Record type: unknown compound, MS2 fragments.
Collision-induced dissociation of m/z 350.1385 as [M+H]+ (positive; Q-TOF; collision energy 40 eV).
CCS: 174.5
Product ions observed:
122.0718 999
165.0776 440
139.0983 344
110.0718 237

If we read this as [M+H]+, the neutral should be 350.1385 - 1.0073 = 349.1312 Da.
Elemental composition C16H20ClN5O2 (+1.9 ppm, RDBE 9), picked from 71 formulas within 10 ppm.
Fragment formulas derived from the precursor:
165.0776 C7H9N4O+, loss of C9H12ClNO
139.0983 C6H11N4+, loss of C10H10ClNO2
122.0718 C6H8N3+, loss of C10H13ClN2O2
110.0718 C5H8N3+, loss of C11H13ClN2O2
Assign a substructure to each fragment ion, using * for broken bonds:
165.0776 *C(=O)NCc1nnc2n1CCC2
139.0983 *NCc1nnc2n1CCC2
122.0718 *Cc1nnc2n1CCC2
110.0718 *c1nnc2n1CCC2
The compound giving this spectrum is 1-[2-(3-chlorophenoxy)propyl]-3-({5H,6H,7H-pyrrolo[2,1-c][1,2,4]triazol-3-yl}methyl)urea, C16H20ClN5O2, SMILES CC(CNC(=O)NCc1nnc2n1CCC2)Oc1cccc(Cl)c1.
